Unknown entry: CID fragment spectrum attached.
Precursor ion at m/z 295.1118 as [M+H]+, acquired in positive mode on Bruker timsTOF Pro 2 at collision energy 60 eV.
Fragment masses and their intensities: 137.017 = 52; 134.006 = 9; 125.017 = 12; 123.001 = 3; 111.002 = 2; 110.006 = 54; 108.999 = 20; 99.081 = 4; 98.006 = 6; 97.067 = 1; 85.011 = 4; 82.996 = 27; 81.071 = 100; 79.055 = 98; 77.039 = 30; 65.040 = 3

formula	C14H18N2O3S
smiles	CC(OCC1CCCCO1)c1nc(-c2ccsc2)no1
